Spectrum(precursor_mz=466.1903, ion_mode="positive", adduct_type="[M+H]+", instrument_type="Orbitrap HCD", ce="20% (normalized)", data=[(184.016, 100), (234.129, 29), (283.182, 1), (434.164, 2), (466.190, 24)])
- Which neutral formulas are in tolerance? C23H29ClFN3O4 (-0.1 ppm), C18H26F3N5O6 (-1.1 ppm), C12H27F3N9O5P (+1.2 ppm), C20H36Cl2F3NOS (-3.6 ppm); 107 CHNOPSFCl formulas within 5 ppm
- Which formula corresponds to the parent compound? C23H29ClFN3O4
- What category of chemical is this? Benzoic acids and derivatives
- Identify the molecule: cisapride
- Annotated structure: c1cc(OCCCN2CCC(NC(=O)c3cc(Cl)c(N)cc3OC)C(OC)C2)ccc1F
